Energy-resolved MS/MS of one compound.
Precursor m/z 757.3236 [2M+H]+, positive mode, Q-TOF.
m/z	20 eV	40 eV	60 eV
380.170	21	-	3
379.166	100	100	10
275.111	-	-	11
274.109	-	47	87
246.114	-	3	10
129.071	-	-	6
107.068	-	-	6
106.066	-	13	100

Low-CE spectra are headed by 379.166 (C22H23N2O4+); high-CE spectra are headed by 106.066 (C7H8N+).
{"fragments": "379.166 C22H23N2O4+, 274.109 C15H16NO4+, 106.066 C7H8N+", "formula": "C22H22N2O4", "smiles": "O=C(O)C1CN(C(=O)C2CC(=O)N(c3ccccc3)C2)CC1c1ccccc1", "name": "(3S,4R)-1-(5-oxo-1-phenylpyrrolidine-3-carbonyl)-4-phenylpyrrolidine-3-carboxylic acid"}
